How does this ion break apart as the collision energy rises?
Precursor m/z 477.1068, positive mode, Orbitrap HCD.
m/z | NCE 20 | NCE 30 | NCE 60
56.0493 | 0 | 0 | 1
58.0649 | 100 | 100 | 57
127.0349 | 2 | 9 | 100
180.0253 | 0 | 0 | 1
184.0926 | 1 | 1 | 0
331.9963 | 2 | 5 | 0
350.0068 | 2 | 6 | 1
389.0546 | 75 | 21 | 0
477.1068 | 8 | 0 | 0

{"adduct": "[M+H]+", "formula": "C18H22F2N4O5S2", "smiles": "CC(Oc1cc(NS(=O)(=O)N2CCC2)nc(SCc2cccc(F)c2F)n1)C(O)CO"}
